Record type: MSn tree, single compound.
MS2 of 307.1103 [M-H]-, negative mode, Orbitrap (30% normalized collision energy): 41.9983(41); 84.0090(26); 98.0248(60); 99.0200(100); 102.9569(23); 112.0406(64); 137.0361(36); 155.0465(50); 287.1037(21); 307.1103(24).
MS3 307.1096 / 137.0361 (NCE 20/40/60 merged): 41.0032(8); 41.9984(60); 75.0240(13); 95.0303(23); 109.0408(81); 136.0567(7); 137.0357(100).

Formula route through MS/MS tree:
C15H16FN2O4-, minus C9H11FO2 gives C6H5N2O2-
1. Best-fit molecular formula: C15H17FN2O4
2. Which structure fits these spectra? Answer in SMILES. COC(CNC(=O)CN1C(=O)CCC1=O)c1cccc(F)c1
